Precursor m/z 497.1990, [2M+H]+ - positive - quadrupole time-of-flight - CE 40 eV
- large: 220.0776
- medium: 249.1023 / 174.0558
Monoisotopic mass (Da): 248.0961. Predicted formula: C13H13FN2O2.
